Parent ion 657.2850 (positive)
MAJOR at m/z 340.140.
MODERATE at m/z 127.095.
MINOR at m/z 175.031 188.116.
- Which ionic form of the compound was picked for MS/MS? [2M+Na]+
- Which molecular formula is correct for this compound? C15H19N5O3
- Interpreted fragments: 188.116 C9H15N3Na+
- Sum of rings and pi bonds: 9
- Structure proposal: Cc1cnn(CC2CCCN2C(=O)Cn2ccc(=O)[nH]c2=O)c1
- MS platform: Bruker timsTOF Pro 2
- Which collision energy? 20/40/60 eV combined
- CCS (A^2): 236.1
